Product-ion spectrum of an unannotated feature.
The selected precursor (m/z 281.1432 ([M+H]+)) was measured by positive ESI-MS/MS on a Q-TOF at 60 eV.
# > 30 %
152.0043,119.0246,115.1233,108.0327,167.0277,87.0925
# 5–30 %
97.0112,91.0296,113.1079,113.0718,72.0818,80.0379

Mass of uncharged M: 280.1358. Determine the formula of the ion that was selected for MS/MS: C13H21N4OS+. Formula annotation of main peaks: 167.0277 C7H7N2OS+; 152.0043 C6H4N2OS+; 119.0246 C6H3N2O+; 115.1233 C6H15N2+; 108.0327 C5H4N2O+. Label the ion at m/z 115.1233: C6H15N2+. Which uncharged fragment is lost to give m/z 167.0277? C6H14N2. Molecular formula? C13H20N4OS. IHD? 6. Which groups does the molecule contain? tertiary amine, urea, thioether, pyridine. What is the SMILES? CSc1cc(NC(=O)N2CCCN(C)CC2)ccn1.
